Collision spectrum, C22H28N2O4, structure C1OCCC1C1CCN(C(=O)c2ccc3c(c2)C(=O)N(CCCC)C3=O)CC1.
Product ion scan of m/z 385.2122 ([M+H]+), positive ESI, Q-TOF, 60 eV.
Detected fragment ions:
"Mass","relative abundance %"
"103.018","100"
"160.040","36"
"230.082","35"
"75.023","18"
"159.032","18"
"174.020","16"
"202.087","15"
"132.045","10"
"146.024","8"
"173.047","7"
"147.032","6"
"188.035","6"
"74.015","4"
"129.021","2"
"104.050","2"
"133.029","2"
